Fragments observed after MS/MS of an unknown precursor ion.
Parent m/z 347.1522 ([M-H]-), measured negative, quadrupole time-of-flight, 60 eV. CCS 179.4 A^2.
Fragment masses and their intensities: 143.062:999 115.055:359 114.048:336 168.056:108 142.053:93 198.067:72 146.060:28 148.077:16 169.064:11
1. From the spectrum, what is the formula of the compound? C20H20N4O2
2. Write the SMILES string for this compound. CNC(=O)c1cccc(CCNC(=O)c2c[nH]nc2-c2ccccc2)c1
